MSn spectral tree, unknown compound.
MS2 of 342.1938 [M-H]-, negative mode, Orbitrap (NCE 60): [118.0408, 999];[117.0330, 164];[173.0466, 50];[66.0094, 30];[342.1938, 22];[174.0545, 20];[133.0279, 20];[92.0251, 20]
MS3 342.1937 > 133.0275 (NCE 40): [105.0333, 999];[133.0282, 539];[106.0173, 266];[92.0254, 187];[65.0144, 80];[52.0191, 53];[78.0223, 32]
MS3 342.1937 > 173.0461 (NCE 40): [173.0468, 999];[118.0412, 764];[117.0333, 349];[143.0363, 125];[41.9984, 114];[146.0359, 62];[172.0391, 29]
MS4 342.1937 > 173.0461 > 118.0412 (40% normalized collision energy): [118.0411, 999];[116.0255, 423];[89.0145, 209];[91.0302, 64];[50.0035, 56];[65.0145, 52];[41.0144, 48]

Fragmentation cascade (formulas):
C18H24N5O2- -(C10H19NO)-> C8H5N4O- -(C2HNO)-> C6H4N3-
1. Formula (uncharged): C18H25N5O2
2. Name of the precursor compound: N-{[4-(piperidin-1-yl)oxan-4-yl]methyl}-3H-imidazo[4,5-b]pyridine-5-carboxamide
3. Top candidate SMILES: O=C(NCC1(N2CCCCC2)CCOCC1)c1ccc2[nH]cnc2n1
